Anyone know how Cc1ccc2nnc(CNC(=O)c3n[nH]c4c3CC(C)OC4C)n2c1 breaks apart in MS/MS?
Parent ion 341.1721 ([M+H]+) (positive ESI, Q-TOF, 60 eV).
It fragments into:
146.0718 | 100 C8H8N3+
135.0559 | 94 C7H7N2O+
92.0495 | 62 C6H6N+
134.0718 | 50 C7H8N3+
179.0821 | 35 C9H11N2O2+
107.0606 | 23 C6H7N2+
80.0496 | 13
67.0180 | 12
91.0544 | 11
117.0575 | 11 C8H7N+
65.0388 | 10 C5H5+
77.0387 | 8
